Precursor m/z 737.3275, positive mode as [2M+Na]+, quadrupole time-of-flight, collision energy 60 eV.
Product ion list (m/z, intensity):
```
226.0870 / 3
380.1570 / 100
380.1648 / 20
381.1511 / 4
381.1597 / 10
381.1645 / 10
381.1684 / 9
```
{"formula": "C19H23N3O4", "smiles": "CCc1noc(COC2CN(C(=O)C3Cc4cc(C)c(C)cc4O3)C2)n1"}
